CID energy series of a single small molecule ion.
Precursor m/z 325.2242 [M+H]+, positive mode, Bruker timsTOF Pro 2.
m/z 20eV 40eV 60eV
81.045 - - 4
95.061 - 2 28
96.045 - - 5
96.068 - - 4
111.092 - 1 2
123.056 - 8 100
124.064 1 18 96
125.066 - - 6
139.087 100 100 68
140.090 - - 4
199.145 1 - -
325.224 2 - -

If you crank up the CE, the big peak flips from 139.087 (C7H11N2O+) to 123.056 (C6H7N2O+).
formula	C16H28N4O3
smiles	COc1c(CN2CCCC(O)(CC(=O)N(C)C)C2)c(C)nn1C
